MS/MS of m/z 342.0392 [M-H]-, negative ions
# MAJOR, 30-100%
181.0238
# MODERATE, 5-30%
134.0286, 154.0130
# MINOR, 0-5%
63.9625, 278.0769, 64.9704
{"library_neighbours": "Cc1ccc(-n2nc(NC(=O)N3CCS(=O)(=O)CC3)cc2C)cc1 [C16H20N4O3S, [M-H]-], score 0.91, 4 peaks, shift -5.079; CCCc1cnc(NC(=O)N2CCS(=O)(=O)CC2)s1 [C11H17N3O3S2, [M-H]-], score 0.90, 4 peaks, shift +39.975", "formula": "C13H14FN3O3S2", "smiles": "Cc1cc2sc(NC(=O)N3CCS(=O)(=O)CC3)nc2cc1F", "instrument": "Bruker timsTOF Pro 2", "collision_energy": "40 eV", "ccs": "178.1"}
